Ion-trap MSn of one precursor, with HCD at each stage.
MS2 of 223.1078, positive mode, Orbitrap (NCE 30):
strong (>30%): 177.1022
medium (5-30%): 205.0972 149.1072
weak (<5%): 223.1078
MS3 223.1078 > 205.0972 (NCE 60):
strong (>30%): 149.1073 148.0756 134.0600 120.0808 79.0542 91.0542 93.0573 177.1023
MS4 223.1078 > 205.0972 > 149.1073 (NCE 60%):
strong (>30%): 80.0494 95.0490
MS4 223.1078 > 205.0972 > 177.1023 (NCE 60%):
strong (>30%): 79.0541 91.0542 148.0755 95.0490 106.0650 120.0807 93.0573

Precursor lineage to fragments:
C11H15N2O3+ -(H2O)-> C11H13N2O2+ -(C2O2)-> C9H13N2+
C11H15N2O3+ -(H2O)-> C11H13N2O2+ -(CO)-> C10H13N2O+
- Ionized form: [M+H]+
- What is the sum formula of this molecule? C11H14N2O3
- Structural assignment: n1c2c(cc(=O)n1CC(=O)O)CCCCC2
